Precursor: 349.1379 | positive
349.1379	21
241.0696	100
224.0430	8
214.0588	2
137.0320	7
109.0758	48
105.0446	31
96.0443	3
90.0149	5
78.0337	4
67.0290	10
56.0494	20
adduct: [M+H]+
formula: C16H15F3N6
precursor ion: C16H16F3N6+
fragments: 241.0696 C10H8F3N4+, 109.0758 C6H9N2+, 105.0446 C6H5N2+
smiles: FC(F)(F)c1cc(NCc2cnn(C)c2C)nc(-c2cccnc2)n1
instrument: Orbitrap ID-X, MSn scans merged into one pseudo-MS2
collision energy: NCE 20/40/45/60 merged
